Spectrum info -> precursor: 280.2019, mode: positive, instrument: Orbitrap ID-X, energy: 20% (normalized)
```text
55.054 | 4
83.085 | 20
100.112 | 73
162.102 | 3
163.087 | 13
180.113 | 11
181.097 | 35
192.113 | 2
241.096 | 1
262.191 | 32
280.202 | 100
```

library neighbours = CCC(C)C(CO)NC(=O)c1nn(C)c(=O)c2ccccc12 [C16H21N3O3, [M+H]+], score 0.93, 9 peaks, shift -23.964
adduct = [M+H]+
candidate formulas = C15H25N3O2 (-0.2 ppm), C8H25N9S (-2.6 ppm), C10H26ClN7 (+2.9 ppm); 4 CHNOPSFCl formulas within 5 ppm
formula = C15H25N3O2
groups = amide; alcohol; pyrazole
smiles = CCC(C)C(CO)NC(=O)c1n[nH]c2c1CCCCC2
